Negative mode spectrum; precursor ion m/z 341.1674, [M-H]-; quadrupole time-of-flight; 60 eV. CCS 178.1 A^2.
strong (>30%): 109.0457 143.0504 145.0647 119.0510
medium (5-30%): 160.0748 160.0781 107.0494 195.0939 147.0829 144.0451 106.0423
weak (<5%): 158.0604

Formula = C20H23FN2O2
Smiles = Cc1cc(CNC(=O)CNC2CCCc3c(O)cccc32)ccc1F
Name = N-[(4-fluoro-3-methylphenyl)methyl]-2-[(5-hydroxy-1,2,3,4-tetrahydronaphthalen-1-yl)amino]acetamide
